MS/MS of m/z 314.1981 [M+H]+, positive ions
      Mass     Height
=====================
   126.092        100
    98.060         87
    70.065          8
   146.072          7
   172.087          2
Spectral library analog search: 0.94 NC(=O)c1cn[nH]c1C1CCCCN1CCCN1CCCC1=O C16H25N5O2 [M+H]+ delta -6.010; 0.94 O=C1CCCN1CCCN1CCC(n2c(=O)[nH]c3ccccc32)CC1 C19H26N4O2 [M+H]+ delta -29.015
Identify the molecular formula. C17H23N5O
Exercise: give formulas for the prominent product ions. 146.072 C8H8N3+, 126.092 C7H12NO+, 98.060 C5H8NO+, 70.065 C4H8N+
Which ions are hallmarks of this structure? 70.065 = pyrrolinium (proline/pyrrolidine immonium)
List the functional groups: lactam, tertiary amine, nitrile, pyridine, piperazine
Structure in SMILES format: N#Cc1ccnc(N2CCN(CCCN3CCCC3=O)CC2)c1
Which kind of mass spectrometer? Bruker timsTOF Pro 2
Energy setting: 40 eV
CCS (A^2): 180.5
